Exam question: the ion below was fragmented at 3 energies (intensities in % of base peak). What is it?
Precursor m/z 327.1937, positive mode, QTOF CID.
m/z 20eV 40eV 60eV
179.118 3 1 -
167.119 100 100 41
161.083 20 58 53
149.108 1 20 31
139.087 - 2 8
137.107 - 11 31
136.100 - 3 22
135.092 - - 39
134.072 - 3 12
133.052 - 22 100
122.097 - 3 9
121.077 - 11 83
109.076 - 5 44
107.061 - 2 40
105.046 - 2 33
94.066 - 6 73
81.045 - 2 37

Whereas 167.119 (C9H15N2O+) is the most intense fragment under gentle conditions, 133.052 (C6H5N4+) prevails under harsh ones.
Note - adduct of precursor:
[M+H]+
What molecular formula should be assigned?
C17H22N6O
Name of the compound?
3-cyclopropyl-5-({[(2S,3R)-2-(1-ethyl-1H-pyrazol-4-yl)oxolan-3-yl]methyl}amino)-1H-pyrazole-4-carbonitrile
Resolved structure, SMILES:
C1CC1c1n[nH]c(NCC2CCOC2c2cnn(CC)c2)c1C#N
